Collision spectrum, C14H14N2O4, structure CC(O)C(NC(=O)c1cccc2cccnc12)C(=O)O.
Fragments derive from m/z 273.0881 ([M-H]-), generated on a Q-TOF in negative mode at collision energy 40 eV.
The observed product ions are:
<peaks>
(128.050,100)
(130.067,2)
(142.066,2)
(183.056,7)
(211.088,16)
</peaks>
